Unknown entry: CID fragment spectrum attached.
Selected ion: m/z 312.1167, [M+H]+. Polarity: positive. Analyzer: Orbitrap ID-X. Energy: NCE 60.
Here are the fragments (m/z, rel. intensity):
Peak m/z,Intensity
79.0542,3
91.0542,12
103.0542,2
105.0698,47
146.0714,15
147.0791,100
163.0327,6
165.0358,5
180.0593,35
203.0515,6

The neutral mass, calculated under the [M+H]+ assumption, is 312.1167 - 1.0073 = 311.1094 Da.
Elemental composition C17H17N3OS (+0.6 ppm, RDBE 11), picked from 19 formulas within 5 ppm.
Identify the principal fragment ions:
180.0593 C8H10N3S+, loss of C9H8O
163.0327 C8H7N2S+, loss of C9H11NO
105.0698 C8H9+, loss of C9H9N3OS
91.0542 C7H7+, loss of C10H11N3OS; benzyl/tropylium
Identity: N-[2-METHYL-5-(1H-PYRAZOL-5-YL)THIOPHEN-3-YL]-3-PHENYLPROPANAMIDE, C17H17N3OS, structure Cc1sc(-c2ccn[nH]2)cc1NC(=O)CCc1ccccc1.
Positional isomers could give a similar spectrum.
